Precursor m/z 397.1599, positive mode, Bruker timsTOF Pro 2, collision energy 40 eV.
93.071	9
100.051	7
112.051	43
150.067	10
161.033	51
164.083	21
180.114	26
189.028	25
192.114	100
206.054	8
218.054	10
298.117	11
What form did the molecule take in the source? [M+H]+. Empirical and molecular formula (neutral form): C17H19F3N6O2. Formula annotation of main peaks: 298.117 C14H15F3N3O+, 218.054 C8H7F3N3O+, 206.054 C7H7F3N3O+, 189.028 C7H4F3N2O+, 161.033 C6H4F3N2+, 100.051 C3H6N3O+. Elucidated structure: Cc1cc(C(F)(F)F)nc(C(=O)N2CCC(C3CC3)C2c2n[nH]c(=O)n2C)n1.
